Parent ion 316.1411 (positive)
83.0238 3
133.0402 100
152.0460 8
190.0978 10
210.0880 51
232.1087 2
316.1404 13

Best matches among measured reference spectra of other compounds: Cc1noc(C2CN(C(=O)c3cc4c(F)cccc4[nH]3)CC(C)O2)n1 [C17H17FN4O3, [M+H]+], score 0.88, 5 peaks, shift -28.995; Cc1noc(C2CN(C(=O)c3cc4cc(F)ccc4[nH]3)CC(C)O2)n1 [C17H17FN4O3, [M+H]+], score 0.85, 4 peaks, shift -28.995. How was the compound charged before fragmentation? [M+H]+. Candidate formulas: C12H18FN5O4 (-1.5 ppm), C15H17N5O3 (+2.2 ppm), C12H21ClF3N3O (+4.1 ppm); 36 CHNOPSFCl formulas within 10 ppm. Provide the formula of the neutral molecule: C15H17N5O3. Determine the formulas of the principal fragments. 210.0880 C9H12N3O3+; 190.0978 C10H12N3O+; 152.0460 C6H6N3O2+; 133.0402 C7H5N2O+. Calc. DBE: 10. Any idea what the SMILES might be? Cc1noc(C2CN(C(=O)c3ccc(C#N)n3C)CC(C)O2)n1. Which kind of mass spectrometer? Bruker timsTOF Pro 2. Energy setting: 20 eV. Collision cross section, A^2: 172.3.
